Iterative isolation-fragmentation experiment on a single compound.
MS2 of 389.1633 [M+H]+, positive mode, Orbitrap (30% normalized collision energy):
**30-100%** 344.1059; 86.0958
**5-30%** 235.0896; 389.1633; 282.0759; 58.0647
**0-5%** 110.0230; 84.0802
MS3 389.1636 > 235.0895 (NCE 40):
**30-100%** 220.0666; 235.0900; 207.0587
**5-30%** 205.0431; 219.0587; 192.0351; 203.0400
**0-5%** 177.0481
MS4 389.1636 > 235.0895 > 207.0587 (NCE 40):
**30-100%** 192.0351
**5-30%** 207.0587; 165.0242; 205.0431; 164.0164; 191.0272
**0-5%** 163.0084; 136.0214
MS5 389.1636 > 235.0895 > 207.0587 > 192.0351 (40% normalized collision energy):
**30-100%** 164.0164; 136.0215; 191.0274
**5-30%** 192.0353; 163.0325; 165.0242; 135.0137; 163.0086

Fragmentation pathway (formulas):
C19H25N4O3S+ -(C7H10N2O2)-> C12H15N2OS+ -(C2H4)-> C10H11N2OS+ -(CH3)-> C9H8N2OS+
{"formula": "C19H24N4O3S", "smiles": "COc1ccc(C)c2sc(N(CCCN(C)C)C(=O)c3cc(C)no3)nc12"}
